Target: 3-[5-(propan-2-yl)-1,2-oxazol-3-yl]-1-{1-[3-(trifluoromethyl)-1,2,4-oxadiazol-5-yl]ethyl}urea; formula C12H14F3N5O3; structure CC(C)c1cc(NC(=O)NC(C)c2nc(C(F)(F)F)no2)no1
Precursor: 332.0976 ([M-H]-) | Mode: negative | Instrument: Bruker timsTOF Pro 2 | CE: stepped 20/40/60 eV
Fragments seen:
tall	110.062 111.020 194.094
medium	124.051 125.072 127.087 167.070 168.078 206.018 332.099
short	85.041 163.013 178.023 180.078
CCS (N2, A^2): 177.2
